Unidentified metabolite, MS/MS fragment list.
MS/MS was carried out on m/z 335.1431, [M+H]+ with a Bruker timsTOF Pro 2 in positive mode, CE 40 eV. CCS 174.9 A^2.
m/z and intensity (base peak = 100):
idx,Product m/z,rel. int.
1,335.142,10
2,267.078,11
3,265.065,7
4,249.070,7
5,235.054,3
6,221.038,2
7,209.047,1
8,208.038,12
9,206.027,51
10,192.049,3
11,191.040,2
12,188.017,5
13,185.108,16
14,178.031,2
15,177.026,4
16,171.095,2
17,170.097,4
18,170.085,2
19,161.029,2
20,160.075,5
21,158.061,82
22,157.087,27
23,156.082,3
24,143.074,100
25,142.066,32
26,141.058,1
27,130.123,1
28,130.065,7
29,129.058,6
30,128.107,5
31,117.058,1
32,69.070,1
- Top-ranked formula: C17H22N2O3S
- Resolved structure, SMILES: O1CCN(S(=O)(=O)c2c(C)ccc3ncccc23)C(C)(CC)C1
